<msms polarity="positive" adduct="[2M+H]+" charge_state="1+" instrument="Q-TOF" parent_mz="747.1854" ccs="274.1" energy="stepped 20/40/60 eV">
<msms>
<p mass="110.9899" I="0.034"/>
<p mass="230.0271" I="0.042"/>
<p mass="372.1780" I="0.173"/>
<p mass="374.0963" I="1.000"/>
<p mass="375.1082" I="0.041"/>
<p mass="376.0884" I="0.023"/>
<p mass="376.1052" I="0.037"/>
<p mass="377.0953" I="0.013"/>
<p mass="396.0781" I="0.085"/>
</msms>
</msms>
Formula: C21H15N3O2S
Fragments: 230.0271 C12H8NO2S+; 110.9899 C5H3OS+
Smiles: O=C(Nc1cnc2ccccc2c1)c1cccc(NC(=O)c2cccs2)c1
